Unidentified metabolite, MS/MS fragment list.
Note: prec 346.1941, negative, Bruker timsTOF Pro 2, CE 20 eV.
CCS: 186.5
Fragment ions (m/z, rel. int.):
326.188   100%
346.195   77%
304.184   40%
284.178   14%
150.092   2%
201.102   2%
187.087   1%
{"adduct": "[M-H]-", "neutral_mass": "347.2009", "precursor_ion": "C19H25FN3O2-", "fragments": "326.188 C19H24N3O2-; 304.184 C17H23FN3O-", "neutral_losses": "FH (hydrogen fluoride) to 326.188; C2H2O (ketene) to 304.184", "formula": "C19H26FN3O2", "rdbe": "8", "groups": "amide, aniline nitrogen, benzene ring, piperidine, pyrrolidine, aryl fluoride", "smiles": "C1CCN(C(C)=O)C(CC(=O)Nc2c(F)cccc2N2CCCC2)C1"}
